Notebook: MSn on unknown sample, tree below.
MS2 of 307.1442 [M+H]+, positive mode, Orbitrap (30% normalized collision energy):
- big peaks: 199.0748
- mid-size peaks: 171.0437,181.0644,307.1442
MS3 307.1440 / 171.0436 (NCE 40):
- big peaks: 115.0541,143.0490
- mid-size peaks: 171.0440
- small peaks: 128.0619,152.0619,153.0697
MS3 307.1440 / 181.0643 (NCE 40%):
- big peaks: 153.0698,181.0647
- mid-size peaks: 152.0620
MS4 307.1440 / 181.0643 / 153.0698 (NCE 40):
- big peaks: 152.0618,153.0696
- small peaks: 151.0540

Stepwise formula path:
C19H19N2O2+, minus C8H12N2 gives C11H7O2+
C19H19N2O2+, minus C6H10N2O gives C13H9O+, minus CO gives C12H9+
FORMULA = C19H18N2O2
SMILES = c1(CNC(=O)c2c(OCC)ccc3ccccc23)cccnc1
